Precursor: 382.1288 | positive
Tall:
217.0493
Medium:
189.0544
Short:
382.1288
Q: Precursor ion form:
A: [M+H]+
Q: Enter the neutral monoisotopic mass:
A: 381.1212
Q: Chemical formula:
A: C21H19NO6
Q: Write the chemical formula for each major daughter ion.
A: 217.0493 C12H9O4+; 189.0544 C11H9O3+
Q: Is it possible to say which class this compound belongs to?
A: Organic acids and derivatives / Carboxylic acids and derivatives
Q: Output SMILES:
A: c1(CC(NC(=O)Cc2c(C)c3ccc(O)cc3oc2=O)C(=O)O)ccccc1
Q: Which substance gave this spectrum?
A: EiM07-28439
Q: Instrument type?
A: Orbitrap ID-X
Q: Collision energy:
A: 15% (normalized)
